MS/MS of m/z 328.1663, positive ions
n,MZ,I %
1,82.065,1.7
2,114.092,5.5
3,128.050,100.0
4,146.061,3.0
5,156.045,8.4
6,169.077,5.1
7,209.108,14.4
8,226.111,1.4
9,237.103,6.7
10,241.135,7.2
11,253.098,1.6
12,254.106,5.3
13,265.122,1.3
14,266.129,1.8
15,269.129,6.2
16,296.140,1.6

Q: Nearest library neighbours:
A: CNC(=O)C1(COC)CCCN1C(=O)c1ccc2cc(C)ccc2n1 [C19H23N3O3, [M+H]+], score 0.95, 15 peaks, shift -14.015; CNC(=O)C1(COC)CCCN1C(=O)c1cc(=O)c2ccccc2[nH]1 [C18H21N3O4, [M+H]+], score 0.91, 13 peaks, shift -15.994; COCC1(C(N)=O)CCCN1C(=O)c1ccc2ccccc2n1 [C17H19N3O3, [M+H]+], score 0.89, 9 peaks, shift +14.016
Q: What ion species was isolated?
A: [M+H]+
Q: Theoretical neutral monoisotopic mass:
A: 327.1583
Q: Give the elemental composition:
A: C18H21N3O3
Q: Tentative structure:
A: CNC(=O)C1(COC)CCCN1C(=O)c1ccc2ccccc2n1
Q: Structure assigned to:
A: 2-(methoxymethyl)-N-methyl-1-(quinoline-2-carbonyl)pyrrolidine-2-carboxamide
Q: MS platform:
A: Bruker timsTOF Pro 2
Q: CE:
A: 40 eV
Q: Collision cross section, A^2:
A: 173.4
